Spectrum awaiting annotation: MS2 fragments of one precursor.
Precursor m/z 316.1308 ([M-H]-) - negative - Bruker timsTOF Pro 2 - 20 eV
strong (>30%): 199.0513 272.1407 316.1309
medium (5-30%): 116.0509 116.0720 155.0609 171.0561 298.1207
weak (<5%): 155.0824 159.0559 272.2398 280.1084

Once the [M-H]- adduct is accounted for, M = 316.1308 + 1.0073 = 317.1381 Da.
Entry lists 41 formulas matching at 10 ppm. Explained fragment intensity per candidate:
C9H19N9O2S -0.5 ppm, 96%
C16H19N3O4 +1.6 ppm, 99%
C10H20N7O3P +4.9 ppm, 97%
C9H16FN9O3 +6.5 ppm, 92%
Candidate C16H19N3O4 preferred (+1.6 ppm, RDBE 9); candidates such as C10H20N7O3P achieve the same coverage only with more heteroatom kinds.
Formulas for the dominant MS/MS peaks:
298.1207 C16H16N3O3-, loss of water (H2O)
272.1407 C15H18N3O2-, loss of carbon dioxide (CO2)
199.0513 C11H7N2O2-, loss of C5H11NO2
116.0720 C5H10NO2-, loss of C11H8N2O2
116.0509 C8H6N-, loss of C8H12N2O4
Spectrum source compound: CC(C)N(CC(=O)O)C(=O)CNC(=O)c1cc2ccccc2[nH]1, C16H19N3O4.
